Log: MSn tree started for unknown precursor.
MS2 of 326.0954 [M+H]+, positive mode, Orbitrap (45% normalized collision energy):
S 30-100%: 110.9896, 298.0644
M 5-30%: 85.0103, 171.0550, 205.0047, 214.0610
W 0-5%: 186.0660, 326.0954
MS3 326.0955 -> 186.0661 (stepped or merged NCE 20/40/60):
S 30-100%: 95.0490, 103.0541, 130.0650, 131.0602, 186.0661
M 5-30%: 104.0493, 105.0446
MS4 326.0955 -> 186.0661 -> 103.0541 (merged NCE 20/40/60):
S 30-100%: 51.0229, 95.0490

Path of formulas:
C17H16N3O2S+ -(C7H8OS)-> C10H8N3O+
FORMULA	C17H15N3O2S
SMILES	CCOc1ccc(-c2cccc(NC(=O)c3cccs3)c2)nn1
